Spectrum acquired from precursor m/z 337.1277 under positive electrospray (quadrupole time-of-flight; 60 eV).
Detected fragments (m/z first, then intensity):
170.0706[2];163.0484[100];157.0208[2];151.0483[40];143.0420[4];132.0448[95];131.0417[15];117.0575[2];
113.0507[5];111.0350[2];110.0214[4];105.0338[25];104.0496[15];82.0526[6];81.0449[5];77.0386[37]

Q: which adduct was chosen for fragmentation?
[M+H]+
Top-ranked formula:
C16H15F3N4O
Library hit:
N-(prop-2-yn-1-yl)-2-({[1-(2,2,2-trifluoroethyl)-1H-imidazol-2-yl]methyl}amino)benzamide
Canonical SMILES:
C#CCNC(=O)c1ccccc1NCc1nccn1CC(F)(F)F
